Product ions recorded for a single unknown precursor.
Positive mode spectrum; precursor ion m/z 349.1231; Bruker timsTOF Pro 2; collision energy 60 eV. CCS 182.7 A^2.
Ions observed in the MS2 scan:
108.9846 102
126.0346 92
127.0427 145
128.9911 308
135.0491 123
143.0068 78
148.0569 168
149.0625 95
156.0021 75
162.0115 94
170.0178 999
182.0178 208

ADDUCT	[M+H]+
FORMULA	C17H18ClFN4O
SMILES	c1(-n2nnc(C(=O)NCC3(C4CC4)CC3)c2C)ccc(Cl)cc1F
